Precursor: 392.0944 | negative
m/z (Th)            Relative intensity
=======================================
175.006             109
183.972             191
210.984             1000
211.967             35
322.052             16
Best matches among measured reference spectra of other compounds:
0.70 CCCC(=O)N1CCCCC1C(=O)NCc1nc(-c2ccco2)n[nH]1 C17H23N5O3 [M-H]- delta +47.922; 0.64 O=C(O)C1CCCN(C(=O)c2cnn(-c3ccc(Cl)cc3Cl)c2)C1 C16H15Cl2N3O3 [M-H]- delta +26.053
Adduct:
[M-H]-
Formula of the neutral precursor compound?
C19H21Cl2N3O2
Assign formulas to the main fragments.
210.984 C9H5Cl2N2-; 175.006 C9H4ClN2-
Give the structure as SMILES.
CCCC(=O)N1CCC(C(=O)Nc2ccc3c(Cl)cc(Cl)cc3n2)CC1
Instrument:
Bruker timsTOF Pro 2
Collision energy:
60 eV
Collision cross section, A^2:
201.0
